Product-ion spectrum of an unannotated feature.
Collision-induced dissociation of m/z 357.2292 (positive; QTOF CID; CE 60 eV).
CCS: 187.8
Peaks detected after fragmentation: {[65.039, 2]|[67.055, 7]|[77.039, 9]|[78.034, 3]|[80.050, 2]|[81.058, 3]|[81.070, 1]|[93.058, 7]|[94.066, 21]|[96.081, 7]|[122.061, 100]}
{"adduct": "[M+H]+", "formula": "C20H28N4O2", "smiles": "Cc1ccn(C)c1C(=O)NC1CCC(NC(=O)c2c(C)ccn2C)CC1"}
